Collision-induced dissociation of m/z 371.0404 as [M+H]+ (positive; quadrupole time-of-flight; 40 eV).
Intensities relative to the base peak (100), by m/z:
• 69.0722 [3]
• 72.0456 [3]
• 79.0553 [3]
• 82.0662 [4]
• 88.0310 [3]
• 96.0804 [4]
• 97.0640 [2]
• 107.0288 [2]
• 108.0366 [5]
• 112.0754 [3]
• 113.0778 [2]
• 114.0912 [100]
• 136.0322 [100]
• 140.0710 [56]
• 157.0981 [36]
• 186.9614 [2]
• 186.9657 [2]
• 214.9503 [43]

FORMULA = C15H16BrFN2O3
GROUPS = urea, benzene ring, morpholine, pyrrolidine, aryl fluoride, aryl bromide
NAME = N-(5-bromo-6-fluoro-2,3-dihydro-1-benzofuran-3-yl)-3-oxa-8-azabicyclo[3.2.1]octane-8-carboxamide
SMILES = O=C(NC1COc2cc(F)c(Br)cc21)N1C2CCC1COC2
